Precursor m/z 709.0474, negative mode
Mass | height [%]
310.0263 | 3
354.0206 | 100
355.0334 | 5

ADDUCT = [2M-H]-
FORMULA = C15H14ClNO5S
INSTRUMENT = Bruker timsTOF Pro 2
COLLISION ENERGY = 40 eV
CCS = 240.2
